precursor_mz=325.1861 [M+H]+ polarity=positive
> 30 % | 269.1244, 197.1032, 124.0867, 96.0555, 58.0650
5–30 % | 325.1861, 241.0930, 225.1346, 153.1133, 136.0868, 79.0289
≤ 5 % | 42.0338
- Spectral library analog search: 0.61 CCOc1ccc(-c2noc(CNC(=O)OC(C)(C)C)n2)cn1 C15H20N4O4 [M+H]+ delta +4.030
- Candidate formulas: C10H25ClN8O2 (-0.2 ppm), C17H31Cl2F (+0.4 ppm), C13H26F2N4OS (-2.2 ppm), C15H24N4O4 (-2.9 ppm), C15H30ClFN2S (-4.3 ppm); 12 CHNOPSFCl formulas within 5 ppm
- what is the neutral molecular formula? C15H24N4O4
- Annotate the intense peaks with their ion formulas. 269.1244 C11H17N4O4+; 197.1032 C8H13N4O2+; 124.0867 C6H10N3+; 96.0555 C4H6N3+; 58.0650 C3H8N+
- Structure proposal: CCOC(=O)n1nc(N)c2c1C(C)(C)N(C(=O)OC(C)(C)C)C2
- Which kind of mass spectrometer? Orbitrap ID-X, MSn scans merged into one pseudo-MS2
- Energy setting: merged NCE 20/30/40/60
